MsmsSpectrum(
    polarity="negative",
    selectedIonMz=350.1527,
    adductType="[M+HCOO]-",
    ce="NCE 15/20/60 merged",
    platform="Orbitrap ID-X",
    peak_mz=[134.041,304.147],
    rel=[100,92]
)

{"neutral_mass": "305.1540", "candidate_formulas": "C16H20FN3O2 (+1.8 ppm), C13H21F2N3O3 (-2.0 ppm), C11H21ClFN7 (+4.6 ppm); 12 CHNOPSFCl formulas within 5 ppm", "formula": "C16H20FN3O2", "smiles": "O=C(NCCCN1CCOCC1)c1cc2cc(F)ccc2[nH]1"}
